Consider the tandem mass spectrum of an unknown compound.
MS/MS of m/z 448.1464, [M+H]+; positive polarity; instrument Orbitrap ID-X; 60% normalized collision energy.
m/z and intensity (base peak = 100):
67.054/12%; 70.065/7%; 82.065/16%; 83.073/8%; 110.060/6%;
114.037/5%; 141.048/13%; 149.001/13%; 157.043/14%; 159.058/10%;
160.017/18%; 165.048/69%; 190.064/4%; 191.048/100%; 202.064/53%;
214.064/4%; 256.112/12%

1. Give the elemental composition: C20H25N5O3S2
2. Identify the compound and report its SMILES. O=S(=O)(c1cn(C(C)C)cn1)N1CCC(C(=O)Nc2nc3ccc(C)cc3s2)CC1
3. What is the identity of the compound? N-(6-METHYL-1,3-BENZOTHIAZOL-2-YL)-1-{[1-(PROPAN-2-YL)-1H-IMIDAZOL-4-YL]SULFONYL}PIPERIDINE-4-CARBOXAMIDE
